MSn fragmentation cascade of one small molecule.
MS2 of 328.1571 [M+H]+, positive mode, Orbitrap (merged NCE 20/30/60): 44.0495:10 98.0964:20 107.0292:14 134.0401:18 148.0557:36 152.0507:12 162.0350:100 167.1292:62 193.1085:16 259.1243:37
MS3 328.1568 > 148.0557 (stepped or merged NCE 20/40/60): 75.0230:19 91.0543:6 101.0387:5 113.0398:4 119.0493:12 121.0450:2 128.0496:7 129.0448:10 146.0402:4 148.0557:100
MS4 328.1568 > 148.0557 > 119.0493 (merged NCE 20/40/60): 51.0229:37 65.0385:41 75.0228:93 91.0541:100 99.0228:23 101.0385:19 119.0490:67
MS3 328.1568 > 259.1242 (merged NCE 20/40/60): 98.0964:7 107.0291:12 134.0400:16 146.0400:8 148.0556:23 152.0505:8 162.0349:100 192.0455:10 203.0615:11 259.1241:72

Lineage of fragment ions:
C17H19FN5O+ -(C2H3N3)-> C15H16FN2O+
Formula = C17H18FN5O
Smiles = O=C(c1cc2cc(F)ccc2[nH]1)N1CCCC(Cn2ccnn2)C1
